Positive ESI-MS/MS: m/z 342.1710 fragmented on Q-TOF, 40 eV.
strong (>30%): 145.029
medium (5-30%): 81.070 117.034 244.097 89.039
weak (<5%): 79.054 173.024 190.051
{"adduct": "[M+H]+", "formula": "C20H23NO4", "rdbe": "10", "groups": "amide, benzene ring, morpholine", "smiles": "CC1(C)CN(C(=O)c2cc3ccccc3c(=O)o2)CC2(CCCC2)O1"}
